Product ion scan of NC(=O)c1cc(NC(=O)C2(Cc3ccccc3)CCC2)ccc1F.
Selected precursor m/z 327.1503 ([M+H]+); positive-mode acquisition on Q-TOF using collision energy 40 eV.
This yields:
strong (>30%): 91.054 [C7H7+]
medium (5-30%): 310.124 [C19H17FNO2+] 282.093 [C17H13FNO2+] 191.075 [C11H10FNO+] 145.102 [C11H13+] 138.036 [C7H5FNO+] 129.070 [C10H9+] 117.070 [C9H9+] 112.056 [C6H7FN+]
weak (<5%): 164.015 [C8H3FNO2+] 155.062 [C7H8FN2O+] 131.086 [C10H11+]
CCS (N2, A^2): 176.1
